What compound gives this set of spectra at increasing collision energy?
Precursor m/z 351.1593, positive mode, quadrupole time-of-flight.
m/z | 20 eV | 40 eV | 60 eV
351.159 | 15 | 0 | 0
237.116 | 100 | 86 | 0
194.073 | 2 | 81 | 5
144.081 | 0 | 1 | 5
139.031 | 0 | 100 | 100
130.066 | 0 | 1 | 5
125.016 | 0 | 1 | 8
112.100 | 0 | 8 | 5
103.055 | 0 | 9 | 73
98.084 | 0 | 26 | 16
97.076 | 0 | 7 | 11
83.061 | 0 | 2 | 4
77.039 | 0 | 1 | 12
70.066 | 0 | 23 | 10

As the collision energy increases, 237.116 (C13H18ClN2+) gives way to 139.031 (C8H8Cl+) as the dominant ion.
{"adduct": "[M+H]+", "fragments": "237.116 C13H18ClN2+, 194.073 C11H13ClN+, 139.031 C8H8Cl+, 103.055 C8H7+, 98.084 C5H10N2+, 97.076 C5H9N2+, 77.039 C6H5+, 70.066 C4H8N+", "formula": "C17H23ClN4O2", "smiles": "C(c1nc(COC)no1)N1CCN(CCc2ccc(Cl)cc2)CC1"}
